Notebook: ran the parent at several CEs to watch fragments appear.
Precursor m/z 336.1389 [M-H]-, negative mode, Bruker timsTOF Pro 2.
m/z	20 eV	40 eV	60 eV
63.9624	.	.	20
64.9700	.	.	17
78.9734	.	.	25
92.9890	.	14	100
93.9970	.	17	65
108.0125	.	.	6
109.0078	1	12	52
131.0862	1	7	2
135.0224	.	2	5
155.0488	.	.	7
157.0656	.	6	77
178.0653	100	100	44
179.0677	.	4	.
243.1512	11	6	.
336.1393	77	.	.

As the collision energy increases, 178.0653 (C5H12N3O2S-) gives way to 92.9890 (CH3NO2S-) as the dominant ion.
Q: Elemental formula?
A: C16H23N3O3S
Q: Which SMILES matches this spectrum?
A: c1cc(CC(=O)N2CCN(S(=O)(=O)NC)CC2)cc2c1CCC2
Q: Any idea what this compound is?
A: 4-[2-(2,3-dihydro-1H-inden-5-yl)acetyl]-N-methylpiperazine-1-sulfonamide
